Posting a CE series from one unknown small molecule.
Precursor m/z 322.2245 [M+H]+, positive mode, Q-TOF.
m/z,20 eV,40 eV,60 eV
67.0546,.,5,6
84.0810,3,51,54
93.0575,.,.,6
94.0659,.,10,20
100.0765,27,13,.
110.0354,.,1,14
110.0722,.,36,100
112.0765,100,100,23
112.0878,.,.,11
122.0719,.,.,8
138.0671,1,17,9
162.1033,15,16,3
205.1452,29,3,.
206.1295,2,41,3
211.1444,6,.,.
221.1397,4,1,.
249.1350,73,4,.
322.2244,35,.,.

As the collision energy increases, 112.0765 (C6H10NO+) gives way to 110.0722 (C5H8N3+) as the dominant ion.
1. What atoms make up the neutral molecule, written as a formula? C16H27N5O2
2. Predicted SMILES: CCn1cc(NC(=O)C2CCN(C(=O)N(C)C(C)C)CC2)cn1
3. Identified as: N4-(1-ethyl-1H-pyrazol-4-yl)-N1-methyl-N1-(propan-2-yl)piperidine-1,4-dicarboxamide
